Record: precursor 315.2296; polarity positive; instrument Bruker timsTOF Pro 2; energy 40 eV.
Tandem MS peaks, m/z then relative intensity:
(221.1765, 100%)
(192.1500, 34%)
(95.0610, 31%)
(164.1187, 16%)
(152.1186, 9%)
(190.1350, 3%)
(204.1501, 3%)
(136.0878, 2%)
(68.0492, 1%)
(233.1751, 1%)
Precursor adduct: [M+H]+. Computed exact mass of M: 314.2219. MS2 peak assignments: 221.1765 C12H21N4+, 192.1500 C11H18N3+, 164.1187 C9H14N3+, 152.1186 C8H14N3+, 95.0610 C5H7N2+. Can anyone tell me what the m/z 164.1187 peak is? C9H14N3+. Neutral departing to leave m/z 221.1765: C5H6N2. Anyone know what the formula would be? C17H26N6. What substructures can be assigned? tertiary amine, piperidine, pyrazole. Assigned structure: Cc1n[nH]cc1CN1CCCC(c2nnc3n2CCCCC3)C1.
